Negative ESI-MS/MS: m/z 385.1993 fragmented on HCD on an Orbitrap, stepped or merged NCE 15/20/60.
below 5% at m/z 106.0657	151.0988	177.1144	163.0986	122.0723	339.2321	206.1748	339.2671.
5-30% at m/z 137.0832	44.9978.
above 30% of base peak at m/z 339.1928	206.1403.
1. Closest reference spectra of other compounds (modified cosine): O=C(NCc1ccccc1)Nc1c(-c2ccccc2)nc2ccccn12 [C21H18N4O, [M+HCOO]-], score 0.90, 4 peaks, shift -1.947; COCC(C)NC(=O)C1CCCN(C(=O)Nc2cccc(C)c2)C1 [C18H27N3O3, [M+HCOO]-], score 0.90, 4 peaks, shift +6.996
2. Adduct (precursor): [M+HCOO]-
3. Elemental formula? C18H24N6O
4. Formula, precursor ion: C19H25N6O3-
5. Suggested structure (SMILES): Cc1cccc(NC(=O)N2CCN(c3cnnc(N(C)C)c3)CC2)c1
